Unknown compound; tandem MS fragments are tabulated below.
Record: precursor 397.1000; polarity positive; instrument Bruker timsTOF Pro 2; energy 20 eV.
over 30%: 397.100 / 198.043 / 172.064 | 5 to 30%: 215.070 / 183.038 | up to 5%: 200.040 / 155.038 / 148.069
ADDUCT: [M+H]+
NEUTRAL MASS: 396.0920
PRECURSOR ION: C18H20Cl2FN4O+
FRAGMENTS: 215.070 C8H12ClN4O+, 198.043 C8H9ClN3O+, 172.064 C7H11ClN3+
FORMULA: C18H19Cl2FN4O
RDBE: 10
SMILES: O=C(NCC1(c2ccc(F)cc2Cl)CC1)N1CCC(n2cc(Cl)cn2)C1
NAME: 3-(4-chloro-1H-pyrazol-1-yl)-N-{[1-(2-chloro-4-fluorophenyl)cyclopropyl]methyl}pyrrolidine-1-carboxamide
